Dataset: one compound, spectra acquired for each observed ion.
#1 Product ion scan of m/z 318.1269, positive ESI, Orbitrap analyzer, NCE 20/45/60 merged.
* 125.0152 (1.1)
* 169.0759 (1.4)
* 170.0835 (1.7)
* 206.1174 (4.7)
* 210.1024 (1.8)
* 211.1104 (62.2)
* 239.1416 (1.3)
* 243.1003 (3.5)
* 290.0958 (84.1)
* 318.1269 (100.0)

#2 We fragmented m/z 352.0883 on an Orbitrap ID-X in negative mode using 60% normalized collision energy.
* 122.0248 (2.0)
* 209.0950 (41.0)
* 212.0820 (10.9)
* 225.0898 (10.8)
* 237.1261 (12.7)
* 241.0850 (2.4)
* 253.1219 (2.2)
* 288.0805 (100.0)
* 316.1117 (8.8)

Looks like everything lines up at 317.1196 from 318.1269 as [M+H]+, 317.1189 from 352.0883 as [M+Cl]- neutral.
Formula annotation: C16H19N3O2S. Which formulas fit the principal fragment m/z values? from the [M+Cl]- precursor, 316.1117 C16H18N3O2S-, 288.0805 C14H14N3O2S-, 237.1261 C15H15N3-, 209.0950 C13H11N3-. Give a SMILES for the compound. c1(Nc2ccc(S(C)(=O)=O)cc2)cc(C2CCC2)nc(C)n1.
